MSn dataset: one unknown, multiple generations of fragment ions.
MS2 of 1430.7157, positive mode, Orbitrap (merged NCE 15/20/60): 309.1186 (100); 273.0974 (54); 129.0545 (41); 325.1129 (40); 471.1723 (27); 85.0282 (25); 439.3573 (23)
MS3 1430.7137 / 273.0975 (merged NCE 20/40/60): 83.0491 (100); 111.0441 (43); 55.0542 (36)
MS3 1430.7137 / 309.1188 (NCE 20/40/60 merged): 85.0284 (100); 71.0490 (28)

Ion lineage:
C66H112NO32+, minus C54H95NO25 gives C12H17O7+
C66H112NO32+, minus C54H91NO23 gives C12H21O9+
Fragmented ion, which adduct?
[M+NH4]+
Which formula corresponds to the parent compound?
C66H108O32
Class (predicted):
Lipids and lipid-like molecules > Prenol lipids > Terpene glycosides
Deduced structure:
C1(OC2C(C)OC(OC3C(CO)OC(OCC4OC(OC(=O)C56CCC(C)(C)CC5C5=CCC7C8(C)CCC(OC9OC(CO)C(O)C(OC%10OC(CO)C(O)C(O)C%10O)C9O)C(C)(C)C8CCC7(C)C5(C)CC6)C(O)C(O)C4O)C(O)C3O)C(O)C2O)OC(CO)C(O)C(O)C1O
